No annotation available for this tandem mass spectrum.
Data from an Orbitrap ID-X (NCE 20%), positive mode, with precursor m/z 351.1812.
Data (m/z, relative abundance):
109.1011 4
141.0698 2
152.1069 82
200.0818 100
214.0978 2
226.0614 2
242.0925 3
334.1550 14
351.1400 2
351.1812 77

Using [M+H]+, the arithmetic 351.1812 - 1.0073 gives 350.1739 Da for M.
Neutral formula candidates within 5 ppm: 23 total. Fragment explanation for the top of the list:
C10H20F2N10O2 +0.1 ppm, 99%
C20H22N4O2 -1.0 ppm, 100%
C13H27F4N2O2P -2.0 ppm, 58%
C13H19FN10O +3.4 ppm, 91%
C17H23FN4O3 -4.3 ppm, 91%
Tie-break: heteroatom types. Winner C20H22N4O2 (-1.0 ppm, RDBE 12); runner-up C10H20F2N10O2 needs more element kinds.
The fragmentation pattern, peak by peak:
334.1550 C20H20N3O2+, loss of ammonia (H3N)
200.0818 C11H10N3O+, loss of C9H13NO
152.1069 C9H14NO+, loss of C11H9N3O
109.1011 C8H13+, loss of C12H10N4O2
Matched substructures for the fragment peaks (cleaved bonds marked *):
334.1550 *C1CCC(*)CC(CC(=O)Nc2ccc3nc(-c4ccco4)[nH]c3c2)C1
200.0818 *Nc1ccc2nc(-c3ccco3)[nH]c2c1
152.1069 *C(=O)CC1CC2CCC(C1)N2
What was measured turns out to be O=C(CC1CC2CCC(C1)N2)Nc1ccc2nc(-c3ccco3)[nH]c2c1, i.e. C20H22N4O2.
